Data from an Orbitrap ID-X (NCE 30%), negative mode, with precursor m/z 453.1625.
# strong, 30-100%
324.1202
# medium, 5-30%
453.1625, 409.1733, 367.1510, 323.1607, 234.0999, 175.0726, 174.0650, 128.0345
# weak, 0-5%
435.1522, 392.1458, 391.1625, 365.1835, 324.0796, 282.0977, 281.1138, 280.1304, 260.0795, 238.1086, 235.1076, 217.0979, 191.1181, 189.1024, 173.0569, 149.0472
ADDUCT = [M-H]-
FORMULA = C20H22N8O5
NAME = methotrexate
SMILES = CN(Cc1cnc2nc(N)nc(N)c2n1)c1ccc(C(=O)NC(CCC(=O)O)C(=O)O)cc1
